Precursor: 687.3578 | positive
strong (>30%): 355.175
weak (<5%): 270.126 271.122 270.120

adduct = [2M+Na]+
formula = C17H24N4O3
instrument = Bruker timsTOF Pro 2
collision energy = 40 eV
ccs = 283.8
